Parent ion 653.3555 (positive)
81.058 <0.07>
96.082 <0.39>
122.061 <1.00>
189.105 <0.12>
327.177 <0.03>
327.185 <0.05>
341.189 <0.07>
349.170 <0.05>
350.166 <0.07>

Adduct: [2M+H]+
Formula: C18H22N4O2
Precursor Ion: C36H45N8O4+
Smiles: Cc1ccn(C)c1C(=O)NCC1CC(=O)N(C)C1c1ccncc1
Instrument: Bruker timsTOF Pro 2
Collision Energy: 60 eV
Ccs: 257.2
